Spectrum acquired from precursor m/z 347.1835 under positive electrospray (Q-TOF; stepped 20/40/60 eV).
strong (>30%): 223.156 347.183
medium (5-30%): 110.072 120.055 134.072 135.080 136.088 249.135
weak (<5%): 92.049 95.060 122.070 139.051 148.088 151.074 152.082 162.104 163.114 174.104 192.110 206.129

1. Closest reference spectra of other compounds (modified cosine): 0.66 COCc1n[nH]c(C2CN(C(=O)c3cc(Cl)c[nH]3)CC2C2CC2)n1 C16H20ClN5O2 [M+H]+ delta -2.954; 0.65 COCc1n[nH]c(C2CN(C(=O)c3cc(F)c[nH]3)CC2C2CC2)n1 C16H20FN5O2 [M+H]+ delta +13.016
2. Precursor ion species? [M+H]+
3. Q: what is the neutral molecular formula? C16H22N6O3
4. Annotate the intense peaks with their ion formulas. 249.135 C12H17N4O2+; 223.156 C11H19N4O+; 148.088 C8H10N3+; 136.088 C7H10N3+; 134.072 C7H8N3+; 122.070 C6H8N3+; 120.055 C6H6N3+; 110.072 C5H8N3+
5. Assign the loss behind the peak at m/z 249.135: C4H6N2O
6. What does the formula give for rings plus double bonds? 9
7. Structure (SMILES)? COc1c(C(=O)NCC2CC(OC)CN2c2ccncn2)cnn1C
